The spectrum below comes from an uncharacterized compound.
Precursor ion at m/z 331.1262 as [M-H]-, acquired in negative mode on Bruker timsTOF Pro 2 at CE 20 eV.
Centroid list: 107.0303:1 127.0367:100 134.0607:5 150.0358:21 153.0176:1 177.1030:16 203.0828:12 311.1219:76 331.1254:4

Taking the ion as [M-H]-, the neutral mass is 331.1262 + 1.0073 = 332.1335 Da.
Mass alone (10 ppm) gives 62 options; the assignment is C18H18F2N2O2, error -0.5 ppm, RDBE 10.
Peak-by-peak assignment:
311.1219 C18H16FN2O2-, loss of hydrogen fluoride (FH)
203.0828 C11H11N2O2-, loss of C7H6F2
177.1030 C10H13N2O-, loss of C8H4F2O
150.0358 C8H5FNO-, loss of C10H12FNO
127.0367 C7H5F2-, loss of C11H12N2O2
Result: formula C18H18F2N2O2, SMILES Cc1cccc(C(=O)NCCNC(=O)Cc2cc(F)ccc2F)c1
